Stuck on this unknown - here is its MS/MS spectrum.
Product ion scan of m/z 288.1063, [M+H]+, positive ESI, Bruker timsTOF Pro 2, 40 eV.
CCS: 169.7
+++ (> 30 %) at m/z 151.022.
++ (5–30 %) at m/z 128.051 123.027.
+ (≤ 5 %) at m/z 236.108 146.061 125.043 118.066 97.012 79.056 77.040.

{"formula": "C16H17NO2S", "groups": "amide; alcohol; benzene ring; thiophene", "smiles": "O=C(Nc1cccc(CCO)c1)c1cc2c(s1)CCC2", "name": "N-[3-(2-hydroxyethyl)phenyl]-4H,5H,6H-cyclopenta[b]thiophene-2-carboxamide"}
